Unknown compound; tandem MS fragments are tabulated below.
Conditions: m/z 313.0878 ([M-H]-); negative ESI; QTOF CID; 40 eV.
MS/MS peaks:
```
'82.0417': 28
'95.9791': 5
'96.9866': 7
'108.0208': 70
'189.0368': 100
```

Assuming [M-H]-, subtracting the adduct gives 313.0878 + 1.0073 = 314.0951 Da for the neutral.
formula_candidates=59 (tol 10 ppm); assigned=C14H14N6OS; error=+0.3 ppm; rdbe=11
How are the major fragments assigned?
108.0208 C4H2N3O-, loss of C10H11N3S
82.0417 C3H4N3-, loss of C11H9N3OS
Compound: CSc1cnn(-c2ccccc2)c1NC(=O)Nc1cc[nH]n1; Formula: C14H14N6OS
